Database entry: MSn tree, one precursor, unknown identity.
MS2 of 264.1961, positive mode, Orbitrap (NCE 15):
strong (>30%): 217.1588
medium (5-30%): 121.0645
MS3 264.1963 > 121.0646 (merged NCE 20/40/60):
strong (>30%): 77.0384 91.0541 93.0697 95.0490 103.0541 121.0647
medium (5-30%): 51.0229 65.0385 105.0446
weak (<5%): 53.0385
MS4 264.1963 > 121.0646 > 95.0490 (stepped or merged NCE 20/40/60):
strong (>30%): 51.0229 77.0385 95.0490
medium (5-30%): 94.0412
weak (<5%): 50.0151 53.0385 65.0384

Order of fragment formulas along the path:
C16H26NO2+ -(C8H17NO)-> C8H9O+ -(C2H2)-> C6H7O+
1. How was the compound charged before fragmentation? [M+H]+
2. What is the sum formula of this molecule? C16H25NO2
3. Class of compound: Benzenoids / Phenol ethers
4. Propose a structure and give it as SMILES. NCCC(O)c1cccc(OCC2CCCCC2)c1
5. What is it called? Emixustat
